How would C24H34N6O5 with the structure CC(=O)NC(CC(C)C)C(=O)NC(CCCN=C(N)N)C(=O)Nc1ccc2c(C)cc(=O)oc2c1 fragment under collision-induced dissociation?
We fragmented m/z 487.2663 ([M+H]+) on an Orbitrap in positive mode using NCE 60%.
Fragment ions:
Large (> 30 %): 86.0964 70.0651
Medium (5–30 %): 128.1070 112.0870 176.0708 115.0867
Small (≤ 5 %): 95.0604 256.0971 71.0491 97.0760
